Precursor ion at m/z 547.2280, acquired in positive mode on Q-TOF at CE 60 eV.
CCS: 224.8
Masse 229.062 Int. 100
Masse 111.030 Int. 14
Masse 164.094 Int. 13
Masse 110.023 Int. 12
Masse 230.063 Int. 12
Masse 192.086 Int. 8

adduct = [2M+H]+
neutral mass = 273.1113
formula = C14H15N3O3
groups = amide, benzene ring
smiles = Cc1cc(C(=O)Nc2cccc(C(=O)N(C)C)c2)no1
